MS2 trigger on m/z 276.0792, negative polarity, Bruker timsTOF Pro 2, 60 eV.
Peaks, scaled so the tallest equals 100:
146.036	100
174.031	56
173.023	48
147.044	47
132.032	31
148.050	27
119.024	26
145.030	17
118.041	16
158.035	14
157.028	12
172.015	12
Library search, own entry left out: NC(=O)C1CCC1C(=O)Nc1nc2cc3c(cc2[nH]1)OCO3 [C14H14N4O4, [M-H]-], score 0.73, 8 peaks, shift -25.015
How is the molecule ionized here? [M-H]-
Possible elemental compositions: C13H12FN3O3 (+0.7 ppm), C6H18ClFN5O2P (-2.1 ppm), C16H11N3O2 (+4.9 ppm); 33 CHNOPSFCl formulas within 10 ppm
Based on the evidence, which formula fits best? C13H12FN3O3
What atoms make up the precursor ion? C13H11FN3O3-
What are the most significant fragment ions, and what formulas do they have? 174.031 C8H4N3O2-; 146.036 C7H4N3O-; 132.032 C7H4N2O-
Suggested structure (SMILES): CC1(C(=O)Nc2nc3cc4c(cc3[nH]2)OCO4)CC1F
